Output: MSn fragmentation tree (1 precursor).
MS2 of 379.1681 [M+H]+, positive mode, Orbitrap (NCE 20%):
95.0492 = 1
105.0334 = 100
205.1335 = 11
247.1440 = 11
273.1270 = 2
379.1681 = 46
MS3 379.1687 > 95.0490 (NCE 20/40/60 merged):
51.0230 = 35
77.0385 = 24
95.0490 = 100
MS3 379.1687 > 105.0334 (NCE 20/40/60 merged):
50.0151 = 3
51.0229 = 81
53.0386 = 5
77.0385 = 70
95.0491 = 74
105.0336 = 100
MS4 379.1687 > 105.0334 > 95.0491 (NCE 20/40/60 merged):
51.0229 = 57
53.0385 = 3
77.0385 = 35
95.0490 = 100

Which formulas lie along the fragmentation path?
C19H27N2O4S+ -(C13H20N2O3S)-> C6H7O+
C19H27N2O4S+ -(C12H22N2O3S)-> C7H5O+
Predicted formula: C19H26N2O4S. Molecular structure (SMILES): O=C(CS(=O)(=O)C1CCCC1)N1CCCN(C(=O)c2ccccc2)CC1.
